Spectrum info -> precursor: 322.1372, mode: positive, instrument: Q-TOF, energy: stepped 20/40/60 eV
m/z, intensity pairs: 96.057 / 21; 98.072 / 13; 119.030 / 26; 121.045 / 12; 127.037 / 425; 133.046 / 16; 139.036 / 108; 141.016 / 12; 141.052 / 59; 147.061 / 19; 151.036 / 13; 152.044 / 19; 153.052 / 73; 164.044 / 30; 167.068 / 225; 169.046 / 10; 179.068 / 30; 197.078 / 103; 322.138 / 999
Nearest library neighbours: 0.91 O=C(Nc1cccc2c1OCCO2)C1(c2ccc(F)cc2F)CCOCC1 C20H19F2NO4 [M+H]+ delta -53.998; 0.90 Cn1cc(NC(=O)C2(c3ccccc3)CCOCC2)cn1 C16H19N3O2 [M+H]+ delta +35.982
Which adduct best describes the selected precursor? [M+H]+
Neutral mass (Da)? 321.1289
Possible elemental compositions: C16H17F2N3O2 (+3.2 ppm), C11H23F3NO4P (-5.5 ppm), C11H15F4N7 (-8.0 ppm); 40 CHNOPSFCl formulas within 10 ppm
Determine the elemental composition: C16H17F2N3O2
Main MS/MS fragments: 197.078 C11H11F2O+, 167.068 C10H9F2+, 153.052 C9H7F2+, 141.052 C8H7F2+, 139.036 C8H5F2+, 127.037 C7H5F2+
Give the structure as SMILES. Cn1cc(NC(=O)C2(c3ccc(F)cc3F)CCOCC2)cn1
